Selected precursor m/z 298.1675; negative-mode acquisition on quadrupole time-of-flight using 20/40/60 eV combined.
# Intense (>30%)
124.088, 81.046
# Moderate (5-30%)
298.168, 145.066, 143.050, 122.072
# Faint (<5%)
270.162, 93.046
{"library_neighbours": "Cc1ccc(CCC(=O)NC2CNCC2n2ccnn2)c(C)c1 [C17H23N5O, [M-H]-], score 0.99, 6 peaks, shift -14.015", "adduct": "[M-H]-", "candidate_formulas": "C16H21N5O (+0.6 ppm), C8H25N7O3S (+2.7 ppm), C11H21F4N5 (+4.9 ppm), C10H23F2N5O3 (-7.1 ppm), C16H26FNOS (+9.6 ppm); 17 CHNOPSFCl formulas within 10 ppm", "formula": "C16H21N5O", "rdbe": "9", "groups": "amide; secondary amine; benzene ring; pyrrolidine", "smiles": "Cc1ccccc1CCC(=O)NC1CNCC1n1ccnn1"}
